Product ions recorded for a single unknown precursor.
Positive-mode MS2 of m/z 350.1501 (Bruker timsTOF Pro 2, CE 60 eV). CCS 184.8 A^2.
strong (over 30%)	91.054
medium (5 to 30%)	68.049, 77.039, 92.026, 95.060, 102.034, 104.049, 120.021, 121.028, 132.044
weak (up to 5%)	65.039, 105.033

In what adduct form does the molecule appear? [M+H]+. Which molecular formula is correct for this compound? C20H19N3O3. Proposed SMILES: O=C(NCc1ccccc1)c1ccccc1OCc1nc(C2CC2)no1.
